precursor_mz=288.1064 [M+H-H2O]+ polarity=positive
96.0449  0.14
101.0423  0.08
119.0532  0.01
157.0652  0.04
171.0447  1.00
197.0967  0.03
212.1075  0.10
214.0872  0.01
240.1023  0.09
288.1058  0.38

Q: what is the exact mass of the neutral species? 305.1086. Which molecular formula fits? C16H19NO3S. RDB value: 8. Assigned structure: CSC(CO)C(C)NC(=O)c1occc1-c1ccccc1. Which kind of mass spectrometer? Bruker timsTOF Pro 2. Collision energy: 20 eV. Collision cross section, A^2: 163.0.
